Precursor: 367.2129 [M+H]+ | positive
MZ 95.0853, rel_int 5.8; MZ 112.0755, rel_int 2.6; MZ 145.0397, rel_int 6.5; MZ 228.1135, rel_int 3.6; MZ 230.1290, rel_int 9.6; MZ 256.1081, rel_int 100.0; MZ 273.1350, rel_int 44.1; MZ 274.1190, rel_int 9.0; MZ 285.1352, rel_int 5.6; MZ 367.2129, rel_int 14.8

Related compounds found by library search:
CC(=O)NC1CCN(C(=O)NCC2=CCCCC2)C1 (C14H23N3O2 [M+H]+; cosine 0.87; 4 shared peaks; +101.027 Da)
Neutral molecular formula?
C21H26N4O2
What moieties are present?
urea, benzene ring, piperidine
Proposed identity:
N-[2-(cyclopent-1-en-1-yl)ethyl]-4-(3-phenyl-1,2,4-oxadiazol-5-yl)piperidine-1-carboxamide
Best-matching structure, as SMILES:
C(=O)(NCCC1=CCCC1)N1CCC(c2nc(-c3ccccc3)no2)CC1
Instrument:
Orbitrap ID-X
CE:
20% (normalized)
